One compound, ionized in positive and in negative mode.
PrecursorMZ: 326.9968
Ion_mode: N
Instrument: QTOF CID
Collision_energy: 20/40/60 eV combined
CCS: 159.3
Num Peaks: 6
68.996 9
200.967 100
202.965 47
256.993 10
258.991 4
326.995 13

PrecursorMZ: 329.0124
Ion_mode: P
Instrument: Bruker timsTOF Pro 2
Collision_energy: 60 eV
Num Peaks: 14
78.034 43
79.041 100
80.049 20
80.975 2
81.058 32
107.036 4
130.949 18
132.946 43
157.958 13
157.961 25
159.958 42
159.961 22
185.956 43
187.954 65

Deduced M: 328.0041 from 326.9968 as [M-H]-; 328.0051 from 329.0124 as [M+H]+.
Proposed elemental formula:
C10H12BrF3N2O2
Fragment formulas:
from the [M-H]- precursor, 256.993 C9H10BrN2O2-, 200.967 C6H6BrN2O-, 68.996 CF3-
Structure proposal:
Cn1cc(Br)cc1C(=O)NCCC(O)C(F)(F)F
